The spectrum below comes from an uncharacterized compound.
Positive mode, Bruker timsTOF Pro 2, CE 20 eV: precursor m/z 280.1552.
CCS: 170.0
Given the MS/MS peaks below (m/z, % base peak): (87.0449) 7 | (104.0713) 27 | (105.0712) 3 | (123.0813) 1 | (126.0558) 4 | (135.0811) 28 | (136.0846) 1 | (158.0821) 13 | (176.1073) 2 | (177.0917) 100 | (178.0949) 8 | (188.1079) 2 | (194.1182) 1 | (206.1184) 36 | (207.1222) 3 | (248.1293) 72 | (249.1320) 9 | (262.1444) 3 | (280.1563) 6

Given [M+H]+, one obtains M = 280.1552 - 1.0073 = 279.1479 Da.
The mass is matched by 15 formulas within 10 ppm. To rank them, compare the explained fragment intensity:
C15H21NO4 +3.1 ppm, 92%
C9H22N5O3P +6.8 ppm, 88%
C8H21N7O2S +0.6 ppm, 81%
C10H22ClN5O2 +6.2 ppm, 78%
Assigned: C15H21NO4; ppm error +3.1; rings + double bonds 6.
Annotated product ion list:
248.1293 C14H18NO3+, loss of methanol (CH4O)
206.1184 C12H16NO2+, loss of C3H6O2 (methyl acetate or propionic acid)
177.0917 C11H13O2+, loss of C4H9NO2
158.0821 C7H12NO3+, loss of C8H10O
135.0811 C9H11O+, loss of C6H11NO3
126.0558 C6H8NO2+, loss of C9H14O2
104.0713 C4H10NO2+, loss of C11H12O2
87.0449 C4H7O2+, loss of C11H15NO2
Pieces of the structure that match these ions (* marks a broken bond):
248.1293 *C(=O)CCNC(=O)CCOc1cc(C)ccc1C
206.1184 *CNC(=O)CCOc1cc(C)ccc1C
177.0917 *C(=O)CCOc1cc(C)ccc1C
158.0821 *CCC(=O)NCCC(=O)OC
The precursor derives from methyl 3-[3-(2,5-dimethylphenoxy)propanamido]propanoate (C15H21NO4), SMILES COC(=O)CCNC(=O)CCOc1cc(C)ccc1C.
